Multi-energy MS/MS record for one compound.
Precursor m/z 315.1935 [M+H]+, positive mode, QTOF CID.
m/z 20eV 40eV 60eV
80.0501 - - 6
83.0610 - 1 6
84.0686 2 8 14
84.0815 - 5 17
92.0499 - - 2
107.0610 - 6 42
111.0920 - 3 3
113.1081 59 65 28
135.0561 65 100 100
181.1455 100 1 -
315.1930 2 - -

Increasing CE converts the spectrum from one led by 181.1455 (C9H17N4+) to one led by 135.0561 (C7H7N2O+).
From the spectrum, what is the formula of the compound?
C16H22N6O
What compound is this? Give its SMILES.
CCN1CCN(C(=O)Nc2cnccc2C)CC1c1ncc[nH]1
